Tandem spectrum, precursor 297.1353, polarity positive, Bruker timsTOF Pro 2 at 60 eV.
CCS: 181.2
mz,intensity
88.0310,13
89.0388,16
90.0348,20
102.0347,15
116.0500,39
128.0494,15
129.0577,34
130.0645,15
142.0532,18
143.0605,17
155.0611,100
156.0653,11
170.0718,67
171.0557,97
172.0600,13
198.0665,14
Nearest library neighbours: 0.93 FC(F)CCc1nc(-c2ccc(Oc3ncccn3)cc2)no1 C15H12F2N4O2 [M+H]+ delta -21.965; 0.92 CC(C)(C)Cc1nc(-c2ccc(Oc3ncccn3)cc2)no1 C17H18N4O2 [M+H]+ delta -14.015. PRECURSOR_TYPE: [M+H]+. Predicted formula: C16H16N4O2. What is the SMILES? CC(C)Cc1nc(-c2ccc(Oc3ncccn3)cc2)no1.
